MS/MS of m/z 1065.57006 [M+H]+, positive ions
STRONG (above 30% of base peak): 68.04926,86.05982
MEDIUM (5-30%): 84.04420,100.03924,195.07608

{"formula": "C50H80N8O17", "class": "Carboxylic acids and derivatives / Amino acids, peptides, and analogues", "np_class": "Amino acids and Peptides; Oligopeptides", "smiles": "CCC(C)CC(C)CCCCCCCCC(=O)NC1CC(O)C(O)NC(=O)C2C(O)CCN2C(=O)C(C(O)CC(N)=O)NC(=O)C(C(O)C(O)c2ccc(O)cc2)NC(=O)C2CC(O)CN2C(=O)C(C(C)O)NC1=O", "name": "Pneumocandin B0", "main_family": "Helotiaceae", "instrument": "Orbitrap ID-X", "collision_energy": "60% (normalized)"}
